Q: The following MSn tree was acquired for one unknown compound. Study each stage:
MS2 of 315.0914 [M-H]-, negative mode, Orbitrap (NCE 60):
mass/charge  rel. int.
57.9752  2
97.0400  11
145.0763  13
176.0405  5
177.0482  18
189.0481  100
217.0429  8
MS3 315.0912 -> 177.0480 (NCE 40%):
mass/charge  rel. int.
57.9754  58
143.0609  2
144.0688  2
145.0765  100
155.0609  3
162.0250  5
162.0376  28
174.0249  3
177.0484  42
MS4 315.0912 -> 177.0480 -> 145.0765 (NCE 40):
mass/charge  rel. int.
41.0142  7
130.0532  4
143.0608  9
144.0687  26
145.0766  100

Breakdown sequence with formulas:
C15H15N4O2S- -(C6H6N2O2)-> C9H9N2S- -(S)-> C9H9N2-
{"formula": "C15H16N4O2S", "smiles": "Cc1cc(NC(=O)CSc2nc3cc(C)c(C)cc3[nH]2)no1"}
